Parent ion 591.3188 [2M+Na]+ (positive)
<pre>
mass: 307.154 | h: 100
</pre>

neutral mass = 284.1637
formula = C16H20N4O
fragments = 307.154 C16H20N4NaO+
instrument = Bruker timsTOF Pro 2
collision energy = 20 eV
ccs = 236.3
